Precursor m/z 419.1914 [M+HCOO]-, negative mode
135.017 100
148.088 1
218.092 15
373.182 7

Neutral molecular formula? C17H25F3N4O2
Molecular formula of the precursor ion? C18H26F3N4O4-
Assign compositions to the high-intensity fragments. 373.182 C17H24F3N4O2-; 218.092 C9H11F3N3-; 135.017 C4H2F3N2-
Which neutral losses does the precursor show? CH2O2 (formic acid from the adduct) to 373.182
What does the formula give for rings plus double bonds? 6
2D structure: CC1(C)CC(NC(=O)N2CCC(n3ccc(C(F)(F)F)n3)CC2)CCO1
Instrument: Bruker timsTOF Pro 2
Collision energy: 40 eV
CCS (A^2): 201.6
